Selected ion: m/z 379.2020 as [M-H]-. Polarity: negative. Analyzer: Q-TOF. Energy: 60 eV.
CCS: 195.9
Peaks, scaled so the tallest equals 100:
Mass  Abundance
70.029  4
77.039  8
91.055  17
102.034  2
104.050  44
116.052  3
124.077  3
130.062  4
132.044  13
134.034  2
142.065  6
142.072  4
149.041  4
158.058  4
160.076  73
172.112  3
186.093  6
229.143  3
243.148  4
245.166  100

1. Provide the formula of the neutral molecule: C23H28N2O3
2. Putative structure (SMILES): CC1CN(C(C)C(=O)NCc2ccc(C(=O)O)cc2)CCC1c1ccccc1
